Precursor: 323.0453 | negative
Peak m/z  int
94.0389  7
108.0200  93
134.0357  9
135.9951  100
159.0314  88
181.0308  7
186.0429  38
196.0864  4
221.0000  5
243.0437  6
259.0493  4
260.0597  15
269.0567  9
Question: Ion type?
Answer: [M-H]-
Question: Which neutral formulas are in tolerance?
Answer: C15H9ClN6O (-0.2 ppm), C8H8F4N8S (-0.9 ppm), C13H14ClN4O2P (-5.3 ppm), C10H9FN8O2S (-8.5 ppm); 99 CHNOPSFCl formulas within 10 ppm
Question: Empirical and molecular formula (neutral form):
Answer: C15H9ClN6O
Question: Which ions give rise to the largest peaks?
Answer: 186.0429 C8H4N5O-; 135.9951 C7H3ClN-; 108.0200 C4H2N3O-
Question: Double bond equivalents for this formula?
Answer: 14
Question: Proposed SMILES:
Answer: N#Cc1ccc(Cl)c(C(=O)Nc2cnn(-c3ncccn3)c2)c1
Question: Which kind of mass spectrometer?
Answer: Bruker timsTOF Pro 2
Question: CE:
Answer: 40 eV
Question: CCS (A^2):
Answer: 177.5
